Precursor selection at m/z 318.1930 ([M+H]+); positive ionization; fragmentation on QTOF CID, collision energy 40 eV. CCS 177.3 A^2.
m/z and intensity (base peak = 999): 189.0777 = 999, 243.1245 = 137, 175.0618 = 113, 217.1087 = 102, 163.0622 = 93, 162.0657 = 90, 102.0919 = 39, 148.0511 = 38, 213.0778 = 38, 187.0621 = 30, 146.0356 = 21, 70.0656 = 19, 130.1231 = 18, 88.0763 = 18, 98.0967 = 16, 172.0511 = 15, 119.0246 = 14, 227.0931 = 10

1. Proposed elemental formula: C16H23N5O2
2. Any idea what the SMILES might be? n1c[nH]c(=O)c2ccnc(N3CCN(CCOC)C(CC)C3)c12
